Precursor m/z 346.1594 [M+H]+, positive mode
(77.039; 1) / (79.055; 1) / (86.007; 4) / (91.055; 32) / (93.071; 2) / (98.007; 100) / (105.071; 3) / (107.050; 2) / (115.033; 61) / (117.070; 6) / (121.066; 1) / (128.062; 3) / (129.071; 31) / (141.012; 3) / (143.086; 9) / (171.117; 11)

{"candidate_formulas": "C14H26ClF2NO4 (+0.8 ppm), C11H23N9S2 (+1.0 ppm), C16H17F2N7 (+2.2 ppm), C18H23N3O2S (+3.0 ppm), C12H28NO8P (-9.1 ppm); 58 CHNOPSFCl formulas within 10 ppm", "formula": "C18H23N3O2S", "fragments": "115.033 C4H7N2S+; 98.007 C4H4NS+; 91.055 C7H7+", "diagnostic_ions": "91.055 = benzyl/tropylium", "smiles": "C1(CO)(C(NC(=O)NCc2nccs2)c2ccccc2)CCCC1", "instrument": "Bruker timsTOF Pro 2", "collision_energy": "40 eV", "ccs": "183.7"}
